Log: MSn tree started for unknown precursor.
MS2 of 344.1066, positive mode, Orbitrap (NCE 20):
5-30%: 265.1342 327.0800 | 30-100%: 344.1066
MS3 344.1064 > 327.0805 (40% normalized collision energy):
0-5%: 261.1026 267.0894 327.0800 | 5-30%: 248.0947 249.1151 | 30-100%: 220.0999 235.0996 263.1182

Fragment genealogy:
C17H18N3O3S+ -(H3N)-> C17H15N2O3S+
What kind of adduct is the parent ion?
[M+H]+
Elemental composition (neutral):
C17H17N3O3S
Structure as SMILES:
COc1ccc2c(-c3ccc(CNS(N)(=O)=O)cc3)ccnc2c1
What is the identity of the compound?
Enpp-1-IN-1
